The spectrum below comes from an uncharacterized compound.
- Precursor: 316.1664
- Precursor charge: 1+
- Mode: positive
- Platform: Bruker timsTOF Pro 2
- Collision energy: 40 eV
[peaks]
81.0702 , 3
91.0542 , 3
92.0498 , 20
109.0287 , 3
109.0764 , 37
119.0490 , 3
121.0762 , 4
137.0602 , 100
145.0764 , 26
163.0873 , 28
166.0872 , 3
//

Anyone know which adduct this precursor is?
[M+H]+
Which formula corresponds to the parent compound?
C17H21N3O3
SMILES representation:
Cc1cccc(NC(=O)CCNC(=O)c2occc2C(C)C)n1
